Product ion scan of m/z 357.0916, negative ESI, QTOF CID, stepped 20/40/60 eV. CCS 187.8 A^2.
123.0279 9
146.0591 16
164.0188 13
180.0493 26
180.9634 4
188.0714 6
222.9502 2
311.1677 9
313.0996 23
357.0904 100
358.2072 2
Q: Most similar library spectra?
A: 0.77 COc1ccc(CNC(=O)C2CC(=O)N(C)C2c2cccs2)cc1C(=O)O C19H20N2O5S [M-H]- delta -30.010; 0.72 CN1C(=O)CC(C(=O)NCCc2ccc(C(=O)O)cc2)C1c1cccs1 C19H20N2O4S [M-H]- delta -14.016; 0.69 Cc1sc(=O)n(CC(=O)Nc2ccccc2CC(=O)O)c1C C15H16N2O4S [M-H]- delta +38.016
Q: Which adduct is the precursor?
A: [M-H]-
Q: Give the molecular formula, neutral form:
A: C18H18N2O4S
Q: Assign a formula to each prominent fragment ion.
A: 188.0714 C11H10NO2-; 180.0493 C9H10NOS-; 164.0188 C8H6NOS-; 123.0279 C7H7S-
Q: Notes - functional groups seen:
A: carboxylic acid, amide, lactam, benzene ring, thiophene
Q: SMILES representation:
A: CN1C(=O)CC(C(=O)NCc2cccc(C(=O)O)c2)C1c1cccs1
